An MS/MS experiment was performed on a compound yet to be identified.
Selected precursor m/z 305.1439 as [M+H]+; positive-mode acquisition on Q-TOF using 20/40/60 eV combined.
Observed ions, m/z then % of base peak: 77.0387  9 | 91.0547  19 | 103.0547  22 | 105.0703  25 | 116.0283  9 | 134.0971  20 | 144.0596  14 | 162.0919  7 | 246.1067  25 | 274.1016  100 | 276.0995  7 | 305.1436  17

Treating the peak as [M+H]+ leaves a neutral of 305.1439 - 1.0073 = 304.1366 Da.
Of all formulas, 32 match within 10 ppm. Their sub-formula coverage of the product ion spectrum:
C10H23F2N2O4P +0.9 ppm, 57%
C15H20N4OS +2.8 ppm, 97%
C14H22ClFN2O2 +4.1 ppm, 78%
C13H22FN2O3P +4.7 ppm, 89%
Scoring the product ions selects C15H20N4OS (mass error +2.8 ppm, RDBE 8).
Proposed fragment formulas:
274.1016 C14H16N3OS+, loss of methylamine (CH5N)
246.1067 C13H16N3S+, loss of C2H5NO
144.0596 C5H10N3S+, loss of C10H11NO
134.0971 C9H12N+, loss of C6H9N3OS
116.0283 C3H6N3S+, loss of C12H15NO
105.0703 C8H9+, loss of C7H12N4OS
103.0547 C8H7+, loss of C7H14N4OS
91.0547 C7H7+, loss of C8H14N4OS; benzyl/tropylium
77.0387 C6H5+, loss of C9H16N4OS; phenyl
Portions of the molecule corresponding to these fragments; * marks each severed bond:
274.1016 *C(=O)C(Cc1ccccc1)Sc1nnc(C)n1CC
246.1067 *C(Cc1ccccc1)Sc1nnc(C)n1CC
144.0596 *Sc1nnc(C)n1CC
116.0283 *Sc1nnc(C)n1*
The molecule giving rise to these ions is CCn1c(C)nnc1SC(Cc1ccccc1)C(=O)NC (C15H20N4OS).
